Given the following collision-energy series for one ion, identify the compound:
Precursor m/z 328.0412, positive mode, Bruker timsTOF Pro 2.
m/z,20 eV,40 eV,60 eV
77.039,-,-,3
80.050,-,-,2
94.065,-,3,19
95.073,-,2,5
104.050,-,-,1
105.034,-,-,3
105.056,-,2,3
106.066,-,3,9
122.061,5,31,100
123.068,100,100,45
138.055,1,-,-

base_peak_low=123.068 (C7H9NO+); base_peak_high=122.061 (C7H8NO+)
{"adduct": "[M+H]+", "fragments": "123.068 C7H9NO+, 122.061 C7H8NO+, 94.065 C6H8N+", "formula": "C14H14ClNO4S", "smiles": "COc1ccc(S(=O)(=O)Nc2ccc(C)c(O)c2)cc1Cl", "name": "3-chloro-N-(3-hydroxy-4-methylphenyl)-4-methoxybenzene-1-sulfonamide"}
